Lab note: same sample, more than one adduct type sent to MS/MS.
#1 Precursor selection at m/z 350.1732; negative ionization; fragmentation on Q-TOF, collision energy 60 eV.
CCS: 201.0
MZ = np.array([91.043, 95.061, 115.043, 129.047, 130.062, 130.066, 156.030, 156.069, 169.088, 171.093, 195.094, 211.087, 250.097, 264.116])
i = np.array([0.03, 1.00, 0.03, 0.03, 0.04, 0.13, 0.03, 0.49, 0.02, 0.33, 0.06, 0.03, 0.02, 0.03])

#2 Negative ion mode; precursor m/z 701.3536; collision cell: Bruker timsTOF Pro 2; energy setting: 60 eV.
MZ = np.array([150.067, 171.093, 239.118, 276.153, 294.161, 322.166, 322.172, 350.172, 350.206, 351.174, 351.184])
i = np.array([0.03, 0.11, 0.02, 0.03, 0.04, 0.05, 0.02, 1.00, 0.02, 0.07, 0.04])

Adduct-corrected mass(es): 351.1805 from 350.1732 as [M-H]-; 351.1804 from 701.3536 as [2M-H]-.
Give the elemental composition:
C18H21N7O
Fragment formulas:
from the [2M-H]- precursor, 350.172 C18H20N7O-, 171.093 C11H11N2-
Structural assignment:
Cc1cc(C)n(-c2ccc(C(=O)N3CCCC(c4nnn[nH]4)C3)cc2)n1
Can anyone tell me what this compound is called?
1-[4-(3,5-dimethyl-1H-pyrazol-1-yl)benzoyl]-3-(1H-1,2,3,4-tetrazol-5-yl)piperidine
